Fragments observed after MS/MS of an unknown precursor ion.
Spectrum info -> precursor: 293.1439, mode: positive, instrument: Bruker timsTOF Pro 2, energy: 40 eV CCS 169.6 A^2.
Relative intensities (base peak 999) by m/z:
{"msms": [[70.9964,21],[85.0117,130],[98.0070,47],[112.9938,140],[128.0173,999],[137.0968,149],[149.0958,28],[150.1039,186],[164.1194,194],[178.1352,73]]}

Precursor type [M+H]+; M(neutral) = 293.1439 - 1.0073 = 292.1366 Da.
24 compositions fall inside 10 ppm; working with C14H20N4OS (+2.9 ppm; RDBE 7).
Explained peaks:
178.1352 C10H16N3+, loss of C4H5NOS
164.1194 C9H14N3+, loss of C5H7NOS
150.1039 C8H12N3+, loss of C6H9NOS
128.0173 C5H6NOS+, loss of C9H15N3
98.0070 C4H4NS+, loss of C10H17N3O
Hence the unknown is COc1cc(CN(C)c2nc(C)cc(C(C)C)n2)sn1, corresponding to C14H20N4OS.
